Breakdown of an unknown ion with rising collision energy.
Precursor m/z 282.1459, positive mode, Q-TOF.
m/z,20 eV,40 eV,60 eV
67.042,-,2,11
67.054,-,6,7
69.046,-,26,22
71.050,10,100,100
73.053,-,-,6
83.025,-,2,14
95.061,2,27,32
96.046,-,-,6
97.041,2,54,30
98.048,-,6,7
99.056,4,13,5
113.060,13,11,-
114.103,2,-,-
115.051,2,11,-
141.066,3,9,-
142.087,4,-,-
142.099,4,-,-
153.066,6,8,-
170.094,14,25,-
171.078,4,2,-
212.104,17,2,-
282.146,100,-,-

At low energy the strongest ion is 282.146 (C13H20N3O4+), but at high energy 71.050 (C4H7O+) outgrows it.
Q: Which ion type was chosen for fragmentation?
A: [M+H]+
Q: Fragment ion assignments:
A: 212.104 C9H14N3O3+; 170.094 C7H12N3O2+; 115.051 C4H7N2O2+; 113.060 C6H9O2+; 99.056 C4H7N2O+; 97.041 C4H5N2O+; 95.061 C5H7N2+; 83.025 C3H3N2O+
Q: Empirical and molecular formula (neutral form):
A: C13H19N3O4
Q: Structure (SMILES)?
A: Cc1noc(COC2CN(C(=O)CC3CCCO3)C2)n1
Q: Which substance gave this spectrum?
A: 1-{3-[(3-methyl-1,2,4-oxadiazol-5-yl)methoxy]azetidin-1-yl}-2-(oxolan-2-yl)ethan-1-one
